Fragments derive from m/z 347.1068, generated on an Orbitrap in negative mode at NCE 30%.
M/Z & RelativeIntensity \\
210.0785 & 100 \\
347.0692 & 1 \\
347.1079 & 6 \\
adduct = [M-H]-
formula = C18H13FN6O
precursor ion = C18H12FN6O-
smiles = Cc1c(C(=O)Nc2ccc(F)cc2)cnc2nc(-c3cccnc3)nn12
